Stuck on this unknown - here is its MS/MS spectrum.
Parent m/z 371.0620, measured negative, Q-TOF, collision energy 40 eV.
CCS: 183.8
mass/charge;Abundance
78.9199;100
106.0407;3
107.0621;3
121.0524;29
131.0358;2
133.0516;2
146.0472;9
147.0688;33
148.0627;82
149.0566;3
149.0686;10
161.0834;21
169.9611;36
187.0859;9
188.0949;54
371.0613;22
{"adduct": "[M-H]-", "neutral_mass": "372.0698", "precursor_ion": "C16H16BrN6-", "fragments": "188.0949 C9H10N5-, 148.0627 C6H6N5-, 78.9199 Br-", "diagnostic_ions": "78.9199 = bromide", "formula": "C16H17BrN6", "rdbe": "11", "groups": "aniline nitrogen; benzene ring; pyrrolidine; pyrazole; pyrimidine; aryl bromide", "name": "1-(2-bromophenyl)-N-{1-methyl-1H-pyrazolo[3,4-d]pyrimidin-4-yl}pyrrolidin-3-amine", "smiles": "Cn1ncc2c(NC3CCN(c4ccccc4Br)C3)ncnc21"}
